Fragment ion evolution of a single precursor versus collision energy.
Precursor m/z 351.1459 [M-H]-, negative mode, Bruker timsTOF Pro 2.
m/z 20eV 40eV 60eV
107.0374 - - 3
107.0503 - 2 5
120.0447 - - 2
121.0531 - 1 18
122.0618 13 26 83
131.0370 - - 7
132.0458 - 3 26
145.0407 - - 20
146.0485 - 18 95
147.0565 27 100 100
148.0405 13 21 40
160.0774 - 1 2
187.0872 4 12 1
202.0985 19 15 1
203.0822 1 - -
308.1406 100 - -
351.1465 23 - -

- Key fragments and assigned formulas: 202.0985 C11H12N3O-, 187.0872 C11H11N2O-, 147.0565 C8H7N2O-, 146.0485 C8H6N2O-, 145.0407 C8H5N2O-, 132.0458 C8H6NO-
- Which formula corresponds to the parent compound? C19H20N4O3
- Structure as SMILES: Cc1ccc2oc(NCC(O)CNc3nc4cc(C)ccc4o3)nc2c1
